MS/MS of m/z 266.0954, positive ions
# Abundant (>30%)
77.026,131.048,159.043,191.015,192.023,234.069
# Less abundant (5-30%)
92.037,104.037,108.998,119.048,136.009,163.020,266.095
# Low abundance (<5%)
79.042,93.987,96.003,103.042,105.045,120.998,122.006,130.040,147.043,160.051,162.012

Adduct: [M+H]+
Neutral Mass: 265.0885
Formula: C12H15N3O2S
Fragments: 234.069 C11H12N3OS+, 192.023 C8H6N3OS+, 191.015 C8H5N3OS+, 163.020 C7H5N3S+, 159.043 C8H5N3O+, 147.043 C7H5N3O+, 131.048 C7H5N3+, 130.040 C7H4N3+
Neutral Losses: CH4O (methanol) to 234.069
Name: albendazole
Smiles: C(CC)Sc1ccc2nc(NC(=O)OC)[nH]c2c1
Instrument: Orbitrap ID-X, MSn scans merged into one pseudo-MS2
Collision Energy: merged NCE 20/30/40/60
